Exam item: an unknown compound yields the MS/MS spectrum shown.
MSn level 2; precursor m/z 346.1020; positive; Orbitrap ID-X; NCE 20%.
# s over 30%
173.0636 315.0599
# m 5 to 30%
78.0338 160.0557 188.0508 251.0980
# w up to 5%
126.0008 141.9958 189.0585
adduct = [M+H]+
formula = C17H16FN3O2S
smiles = CNCc1cc(-c2ccccc2F)n(S(=O)(=O)c2cccnc2)c1
name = Vonoprazan
